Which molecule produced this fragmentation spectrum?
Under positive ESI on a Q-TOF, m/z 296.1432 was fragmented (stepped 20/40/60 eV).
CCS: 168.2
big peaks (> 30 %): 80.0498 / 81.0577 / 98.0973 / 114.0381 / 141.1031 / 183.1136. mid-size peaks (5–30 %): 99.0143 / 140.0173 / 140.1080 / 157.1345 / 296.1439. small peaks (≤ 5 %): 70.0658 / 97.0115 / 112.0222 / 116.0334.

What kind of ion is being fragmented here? [M+H]+
Proposed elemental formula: C14H21N3O2S
SMILES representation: CC(=O)N1CCC(CNC(=O)Nc2ccc(C)s2)CC1
